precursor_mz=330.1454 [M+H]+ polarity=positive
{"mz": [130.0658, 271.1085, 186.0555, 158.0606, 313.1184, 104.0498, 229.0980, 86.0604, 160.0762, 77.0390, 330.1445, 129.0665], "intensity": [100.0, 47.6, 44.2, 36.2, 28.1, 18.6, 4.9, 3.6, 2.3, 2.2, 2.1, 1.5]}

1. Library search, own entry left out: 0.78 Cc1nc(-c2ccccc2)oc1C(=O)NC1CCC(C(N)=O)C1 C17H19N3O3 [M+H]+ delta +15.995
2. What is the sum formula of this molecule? C17H19N3O4
3. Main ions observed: 313.1184 C17H17N2O4+; 271.1085 C15H15N2O3+; 229.0980 C13H13N2O2+; 186.0555 C11H8NO2+; 158.0606 C10H8NO+; 130.0658 C9H8N+; 86.0604 C4H8NO+
4. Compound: 2-[4-(4-methyl-2-phenyl-1,3-oxazole-5-carbonyl)morpholin-3-yl]acetamide
5. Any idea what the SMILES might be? Cc1nc(-c2ccccc2)oc1C(=O)N1CCOCC1CC(N)=O
6. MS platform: Bruker timsTOF Pro 2
7. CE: 20/40/60 eV combined
8. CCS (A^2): 176.4
